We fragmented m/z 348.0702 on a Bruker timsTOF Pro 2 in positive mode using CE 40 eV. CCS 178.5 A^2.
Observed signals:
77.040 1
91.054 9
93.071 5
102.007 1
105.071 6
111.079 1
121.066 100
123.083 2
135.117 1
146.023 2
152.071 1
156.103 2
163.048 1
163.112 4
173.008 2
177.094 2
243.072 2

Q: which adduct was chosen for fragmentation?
[M+Na]+
Neutral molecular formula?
C15H19NO3S2
SMILES:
Cc1ccc(CNS(=O)(=O)c2ccsc2)c(OC(C)C)c1
